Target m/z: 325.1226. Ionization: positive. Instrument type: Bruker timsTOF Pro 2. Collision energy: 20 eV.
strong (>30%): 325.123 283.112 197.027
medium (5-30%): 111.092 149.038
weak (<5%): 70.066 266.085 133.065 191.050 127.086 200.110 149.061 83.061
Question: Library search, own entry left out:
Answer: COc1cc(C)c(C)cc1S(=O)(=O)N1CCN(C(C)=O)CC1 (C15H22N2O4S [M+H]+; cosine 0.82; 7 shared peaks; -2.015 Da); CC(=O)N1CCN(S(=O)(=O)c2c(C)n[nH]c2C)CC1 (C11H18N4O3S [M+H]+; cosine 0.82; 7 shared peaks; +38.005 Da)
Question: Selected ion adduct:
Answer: [M+H]+
Question: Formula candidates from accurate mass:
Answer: C13H14F2N6O2 (+2.1 ppm), C13H25O5PS (-2.2 ppm), C15H20N2O4S (+2.9 ppm), C11H19F2N4O3P (-3.0 ppm), C14H23Cl2FN2O (-5.6 ppm); 61 CHNOPSFCl formulas within 10 ppm
Question: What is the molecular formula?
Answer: C15H20N2O4S
Question: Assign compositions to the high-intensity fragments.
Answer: 283.112 C13H19N2O3S+; 266.085 C13H16NO3S+; 197.027 C9H9O3S+; 111.092 C6H11N2+; 70.066 C4H8N+
Question: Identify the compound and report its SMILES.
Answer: c1cc2c(cc1S(=O)(=O)N1CCC(NC(C)=O)C1)CCCO2
